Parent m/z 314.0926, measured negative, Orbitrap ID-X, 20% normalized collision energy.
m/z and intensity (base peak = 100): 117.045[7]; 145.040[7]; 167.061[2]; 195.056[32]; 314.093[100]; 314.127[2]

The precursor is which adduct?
[M-H]-
Formulas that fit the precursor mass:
C14H14ClN7 (-0.1 ppm), C11H23ClNO5P (-1.1 ppm), C19H13N3O2 (-2.9 ppm), C12H18FN5S2 (+3.5 ppm), C13H18ClN3O4 (+4.1 ppm); 27 CHNOPSFCl formulas within 5 ppm
Identify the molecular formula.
C19H13N3O2
Give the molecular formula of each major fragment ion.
145.040 C8H5N2O-; 117.045 C7H5N2-
Propose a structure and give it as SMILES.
O=C(Nc1nnc(-c2ccccc2)o1)c1ccc2ccccc2c1
